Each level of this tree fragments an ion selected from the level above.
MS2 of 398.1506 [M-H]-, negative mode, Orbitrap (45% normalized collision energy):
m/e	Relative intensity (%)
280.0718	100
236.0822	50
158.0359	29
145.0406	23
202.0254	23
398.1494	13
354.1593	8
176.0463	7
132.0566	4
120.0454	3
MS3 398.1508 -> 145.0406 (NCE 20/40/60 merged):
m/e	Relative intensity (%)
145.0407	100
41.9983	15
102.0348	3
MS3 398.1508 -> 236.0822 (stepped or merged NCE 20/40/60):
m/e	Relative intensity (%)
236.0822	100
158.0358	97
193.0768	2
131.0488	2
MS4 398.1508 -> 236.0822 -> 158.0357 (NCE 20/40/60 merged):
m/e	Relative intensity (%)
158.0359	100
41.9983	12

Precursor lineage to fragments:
C24H20N3O3- -(C16H15NO2)-> C8H5N2O-
C24H20N3O3- -(C10H10O2)-> C14H10N3O- -(C6H6)-> C8H4N3O-
Q: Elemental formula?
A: C24H21N3O3
Q: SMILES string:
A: O=C(O)c1ccc2c(c1)nc(NC(=O)c1ccccc1)n2CCCc1ccccc1
